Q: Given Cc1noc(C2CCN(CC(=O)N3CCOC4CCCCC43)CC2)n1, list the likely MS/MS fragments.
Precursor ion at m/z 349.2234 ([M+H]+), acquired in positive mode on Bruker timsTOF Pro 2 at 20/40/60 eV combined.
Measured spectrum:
96.0817 : 6, 137.0718 : 12, 180.1143 : 100, 349.2244 : 38
